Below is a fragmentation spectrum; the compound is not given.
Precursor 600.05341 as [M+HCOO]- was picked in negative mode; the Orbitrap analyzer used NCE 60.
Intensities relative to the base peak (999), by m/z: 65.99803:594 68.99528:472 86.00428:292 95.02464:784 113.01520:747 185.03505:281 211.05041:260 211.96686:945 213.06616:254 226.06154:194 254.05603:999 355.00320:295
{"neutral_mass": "555.0551", "precursor_ion": "C23H18Cl2F6N3O5-", "fragments": "113.01520 C4H2FN2O-, 95.02464 C4H3N2O-, 86.00428 C3HFNO-, 68.99528 CF3-, 65.99803 C3NO-", "formula": "C22H17Cl2F6N3O3", "rdbe": "12", "class": "Benzenoids > Benzene and substituted derivatives > Benzoic acids and derivatives", "groups": "amide, benzene ring, trifluoromethyl, aryl chloride", "name": "Fluralaner", "smiles": "c1(C2(C(F)(F)F)CC(c3ccc(C(=O)NCC(=O)NCC(F)(F)F)c(C)c3)=NO2)cc(Cl)cc(Cl)c1"}
